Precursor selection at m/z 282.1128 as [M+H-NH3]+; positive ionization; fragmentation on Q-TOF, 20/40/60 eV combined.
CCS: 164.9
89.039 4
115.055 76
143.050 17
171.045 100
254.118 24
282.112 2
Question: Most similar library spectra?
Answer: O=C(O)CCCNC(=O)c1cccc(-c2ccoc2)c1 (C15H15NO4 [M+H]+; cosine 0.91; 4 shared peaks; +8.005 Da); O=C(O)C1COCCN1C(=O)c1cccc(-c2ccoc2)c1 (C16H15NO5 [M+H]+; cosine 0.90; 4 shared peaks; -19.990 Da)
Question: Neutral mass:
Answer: 298.1317
Question: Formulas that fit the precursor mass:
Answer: C17H18N2O3 (+1.1 ppm), C10H18N8OS (-1.2 ppm), C14H22ClF3O (+3.2 ppm); 33 CHNOPSFCl formulas within 10 ppm
Question: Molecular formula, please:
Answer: C17H18N2O3
Question: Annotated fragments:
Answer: 254.118 C16H16NO2+; 171.045 C11H7O2+; 143.050 C10H7O+; 115.055 C9H7+; 89.039 C7H5+
Question: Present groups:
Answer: amide; benzene ring; piperidine; furan
Question: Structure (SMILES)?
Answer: NC(=O)C1CCCCN1C(=O)c1cccc(-c2ccoc2)c1
Question: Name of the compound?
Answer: 1-[3-(furan-3-yl)benzoyl]piperidine-2-carboxamide
